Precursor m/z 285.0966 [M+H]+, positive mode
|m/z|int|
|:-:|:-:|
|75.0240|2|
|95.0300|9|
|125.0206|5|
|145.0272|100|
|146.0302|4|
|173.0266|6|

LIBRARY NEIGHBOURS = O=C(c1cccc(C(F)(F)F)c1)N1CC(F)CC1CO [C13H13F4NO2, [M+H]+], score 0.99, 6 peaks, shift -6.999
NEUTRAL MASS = 284.0885
CANDIDATE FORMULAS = C8H17ClN4O5 (+2.0 ppm), C9H13ClN8O (-2.7 ppm), C12H11F3N4O (+2.9 ppm), C12H19F3S2 (+4.6 ppm), C10H16N6S2 (+5.4 ppm); 34 CHNOPSFCl formulas within 10 ppm
FORMULA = C12H11F3N4O
FRAGMENTS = 145.0272 C7H4F3+
RDBE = 8
GROUPS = amide; benzene ring; trifluoromethyl
SMILES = Cc1nc(CNC(=O)c2ccc(C(F)(F)F)cc2)n[nH]1
INSTRUMENT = Bruker timsTOF Pro 2
COLLISION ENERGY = 60 eV
CCS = 166.6
